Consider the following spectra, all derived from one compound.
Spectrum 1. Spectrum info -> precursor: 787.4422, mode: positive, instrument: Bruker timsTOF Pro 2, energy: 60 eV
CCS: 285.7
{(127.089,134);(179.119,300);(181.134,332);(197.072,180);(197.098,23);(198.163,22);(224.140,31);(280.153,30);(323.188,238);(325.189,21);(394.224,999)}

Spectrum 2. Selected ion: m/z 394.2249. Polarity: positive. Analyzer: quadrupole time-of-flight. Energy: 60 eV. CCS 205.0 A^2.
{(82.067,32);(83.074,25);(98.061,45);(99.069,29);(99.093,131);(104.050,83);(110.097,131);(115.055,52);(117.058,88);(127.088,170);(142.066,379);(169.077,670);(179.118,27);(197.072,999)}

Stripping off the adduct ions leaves 393.2175 from 787.4422 as [2M+H]+; 393.2176 from 394.2249 as [M+H]+.
formula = C22H27N5O2
fragments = from the [2M+H]+ precursor, 394.224 C22H28N5O2+; 224.140 C11H18N3O2+; 197.072 C12H9N2O+; 181.134 C10H17N2O+; 179.119 C10H15N2O+
smiles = Cc1nc(-c2ccccc2)ncc1C(=O)NC1CCN(C2CCN(C)C2=O)CC1
